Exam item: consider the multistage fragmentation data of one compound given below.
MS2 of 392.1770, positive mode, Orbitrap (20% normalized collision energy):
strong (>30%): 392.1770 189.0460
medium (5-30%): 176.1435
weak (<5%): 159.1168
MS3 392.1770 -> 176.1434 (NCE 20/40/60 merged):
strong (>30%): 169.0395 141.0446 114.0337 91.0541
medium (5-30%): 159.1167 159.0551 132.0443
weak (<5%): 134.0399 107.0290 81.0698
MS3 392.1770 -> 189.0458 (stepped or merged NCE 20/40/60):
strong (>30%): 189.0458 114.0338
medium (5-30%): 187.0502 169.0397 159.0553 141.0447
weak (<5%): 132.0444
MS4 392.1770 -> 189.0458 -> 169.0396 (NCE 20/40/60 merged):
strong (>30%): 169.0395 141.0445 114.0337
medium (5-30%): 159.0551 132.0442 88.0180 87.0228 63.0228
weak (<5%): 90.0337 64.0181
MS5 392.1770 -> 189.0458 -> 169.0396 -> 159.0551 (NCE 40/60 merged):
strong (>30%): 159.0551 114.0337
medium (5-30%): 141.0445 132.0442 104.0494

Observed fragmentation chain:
C23H23FN3O2+ -(C11H5FN2O2)-> C12H18N+
C23H23FN3O2+ -(C13H17NO)-> C10H6FN2O+ -(FH)-> C10H5N2O+
1. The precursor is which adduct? [M+H]+
2. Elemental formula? C23H22FN3O2
3. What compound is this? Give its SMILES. c1(NC(=O)C(=O)NCC2(c3ccccc3)CCCC2)cnc2c(F)cccc2c1
